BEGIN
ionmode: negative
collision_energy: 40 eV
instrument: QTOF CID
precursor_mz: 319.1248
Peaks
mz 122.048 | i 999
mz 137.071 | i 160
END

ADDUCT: [M-H]-
NEUTRAL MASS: 320.1307
CANDIDATE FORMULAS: C7H16F4N8O2 (-3.6 ppm), C15H26ClO3P (+4.0 ppm), C15H20N4O2S (+4.3 ppm); 46 CHNOPSFCl formulas within 10 ppm
FORMULA: C15H20N4O2S
FRAGMENTS: 137.071 C7H9N2O-, 122.048 C6H6N2O-
GROUPS: methoxy, urea, pyridine, thiazole
SMILES: O(C)c1ncc(C)cc1NC(=O)NC(C)(C)c1nc(C)cs1
